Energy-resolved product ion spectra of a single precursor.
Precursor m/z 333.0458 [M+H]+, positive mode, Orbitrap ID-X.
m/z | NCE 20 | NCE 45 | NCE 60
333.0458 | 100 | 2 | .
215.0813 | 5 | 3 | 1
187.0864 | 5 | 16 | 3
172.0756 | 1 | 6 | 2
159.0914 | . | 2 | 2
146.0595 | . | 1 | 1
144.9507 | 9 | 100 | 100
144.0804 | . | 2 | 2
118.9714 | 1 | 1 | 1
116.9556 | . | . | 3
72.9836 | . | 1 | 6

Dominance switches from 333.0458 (C16H14ClN2O2S+) to 144.9507 (C5H2ClOS+) across the collision energy range.
Assign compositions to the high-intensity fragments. 187.0864 C11H11N2O+; 144.9507 C5H2ClOS+. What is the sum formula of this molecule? C16H13ClN2O2S. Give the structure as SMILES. Cc1coc(-c2cc(NC(=O)c3ccc(Cl)s3)ccc2C)n1.
